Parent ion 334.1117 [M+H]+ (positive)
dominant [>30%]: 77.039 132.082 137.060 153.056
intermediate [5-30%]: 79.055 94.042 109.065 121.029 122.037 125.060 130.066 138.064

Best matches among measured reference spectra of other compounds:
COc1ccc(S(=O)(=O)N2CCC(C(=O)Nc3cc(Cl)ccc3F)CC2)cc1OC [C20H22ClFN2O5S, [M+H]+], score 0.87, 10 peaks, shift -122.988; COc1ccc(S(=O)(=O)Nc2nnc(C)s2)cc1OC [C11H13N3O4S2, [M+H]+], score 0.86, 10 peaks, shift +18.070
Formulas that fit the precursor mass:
C12H14F3N5O3 (-1.4 ppm), C17H19NO4S (+2.8 ppm), C14H18ClF2N3O2 (-3.4 ppm), C12H17ClF5N3 (+3.9 ppm), C13H19NO9 (-4.7 ppm); 67 CHNOPSFCl formulas within 10 ppm
Which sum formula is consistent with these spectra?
C17H19NO4S
For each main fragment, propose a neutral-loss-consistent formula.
137.060 C8H9O2+; 132.082 C9H10N+; 122.037 C7H6O2+; 94.042 C6H6O+; 77.039 C6H5+
Rings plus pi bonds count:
9
Substructure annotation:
methoxy, sulfonamide, benzene ring
SMILES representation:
COc1ccc(S(=O)(=O)N2CCc3ccccc3C2)cc1OC
What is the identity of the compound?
2-(3,4-dimethoxybenzenesulfonyl)-1,2,3,4-tetrahydroisoquinoline
MS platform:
Bruker timsTOF Pro 2
Which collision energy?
40 eV
Collision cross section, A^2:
176.1
